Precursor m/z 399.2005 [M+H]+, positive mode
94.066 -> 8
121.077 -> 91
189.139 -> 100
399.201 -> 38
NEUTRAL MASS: 398.1930
FORMULA: C19H25F3N4O2
GROUPS: amide, lactam, pyrazole, trifluoromethyl
SMILES: C1CCCC1n1cc2c(n1)C(NC(=O)C1CC(=O)N(CC(F)(F)F)C1)CCC2
INSTRUMENT: Bruker timsTOF Pro 2
COLLISION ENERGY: 20/40/60 eV combined
CCS: 187.3
